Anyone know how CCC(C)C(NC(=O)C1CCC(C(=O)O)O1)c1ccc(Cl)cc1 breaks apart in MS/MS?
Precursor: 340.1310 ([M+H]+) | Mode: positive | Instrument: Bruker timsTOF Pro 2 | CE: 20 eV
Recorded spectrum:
125.016	100	C7H6Cl+
139.031	85
181.078	55	C11H14Cl+
160.061	42	C6H10NO4+
114.055	33	C5H8NO2+
340.131	14	C17H23ClNO4+
86.061	5	C4H8NO+
294.126	5	C16H21ClNO2+
142.051	4	C6H8NO3+
115.039	4	C5H7O3+
Collision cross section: 183.5
